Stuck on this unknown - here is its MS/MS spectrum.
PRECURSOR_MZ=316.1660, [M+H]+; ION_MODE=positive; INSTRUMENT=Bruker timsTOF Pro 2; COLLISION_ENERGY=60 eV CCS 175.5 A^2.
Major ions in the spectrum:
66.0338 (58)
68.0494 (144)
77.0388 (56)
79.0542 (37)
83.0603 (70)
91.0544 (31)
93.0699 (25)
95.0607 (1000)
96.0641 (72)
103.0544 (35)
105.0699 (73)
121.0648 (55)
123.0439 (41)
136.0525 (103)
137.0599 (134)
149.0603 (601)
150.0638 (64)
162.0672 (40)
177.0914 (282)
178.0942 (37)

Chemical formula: C17H21N3O3. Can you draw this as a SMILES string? n1[nH]cc(CNC(=O)C(C)(C)c2ccc3c(c2)OCCO3)c1C.
